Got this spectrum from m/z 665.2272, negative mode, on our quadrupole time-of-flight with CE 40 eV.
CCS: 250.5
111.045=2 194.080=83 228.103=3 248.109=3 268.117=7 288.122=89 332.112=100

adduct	[2M-H]-
neutral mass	333.1188
formula	C15H18F3NO4
fragments	332.112 C15H17F3NO4-, 288.122 C14H17F3NO2-, 248.109 C14H15FNO2-, 228.103 C14H14NO2-, 194.080 C8H11F3NO-
name	3-methyl-5-({[3-(trifluoromethyl)cyclohexyl]formamido}methyl)furan-2-carboxylic acid
smiles	Cc1cc(CNC(=O)C2CCCC(C(F)(F)F)C2)oc1C(=O)O
